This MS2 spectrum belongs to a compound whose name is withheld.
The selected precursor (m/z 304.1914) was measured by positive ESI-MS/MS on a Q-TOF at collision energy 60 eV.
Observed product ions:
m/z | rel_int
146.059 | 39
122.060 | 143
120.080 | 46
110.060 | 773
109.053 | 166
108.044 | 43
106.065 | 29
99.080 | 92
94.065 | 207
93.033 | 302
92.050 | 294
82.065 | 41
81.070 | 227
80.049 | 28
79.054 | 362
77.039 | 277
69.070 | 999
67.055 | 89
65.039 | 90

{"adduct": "[M+H]+", "neutral_mass": "303.1834", "precursor_ion": "C18H26NO3+", "fragments": "110.060 C6H8NO+, 94.065 C6H8N+, 93.033 C6H5O+, 92.050 C6H6N+, 81.070 C6H9+, 79.054 C6H7+, 77.039 C6H5+, 69.070 C5H9+", "diagnostic_ions": "77.039 = phenyl", "formula": "C18H25NO3", "rdbe": "7", "groups": "amide; benzene ring", "smiles": "O=C(Nc1ccc(OCC2CCOCC2)cc1)C1CCCC1"}
